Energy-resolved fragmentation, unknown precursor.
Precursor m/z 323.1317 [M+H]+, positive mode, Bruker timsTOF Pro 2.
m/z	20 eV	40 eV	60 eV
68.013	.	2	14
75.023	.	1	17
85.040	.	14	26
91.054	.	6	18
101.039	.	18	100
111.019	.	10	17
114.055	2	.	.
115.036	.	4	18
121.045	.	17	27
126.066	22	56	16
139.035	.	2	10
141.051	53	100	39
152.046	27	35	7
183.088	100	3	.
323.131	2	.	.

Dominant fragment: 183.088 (C7H11N4O2+) at low energy, 101.039 (C8H5+) at high energy.
{"fragments": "183.088 C7H11N4O2+, 152.046 C6H6N3O2+, 141.051 C8H7F2+, 126.066 C5H8N3O+, 121.045 C8H6F+, 115.036 C6H5F2+, 101.039 C8H5+, 91.054 C7H7+", "formula": "C15H16F2N4O2", "smiles": "COc1cc(NC(=O)N(C)C(C)c2ccc(F)c(F)c2)ncn1"}
